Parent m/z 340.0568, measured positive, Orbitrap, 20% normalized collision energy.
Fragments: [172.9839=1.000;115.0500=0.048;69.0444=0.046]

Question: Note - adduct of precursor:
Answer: [M+H]+
Question: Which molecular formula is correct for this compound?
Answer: C17H13N3OS2
Question: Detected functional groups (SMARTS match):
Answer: thioether, benzene ring, indole
Question: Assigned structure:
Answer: c12ccccc1n(C(=O)CSc1nnc(C)s1)c1ccccc21
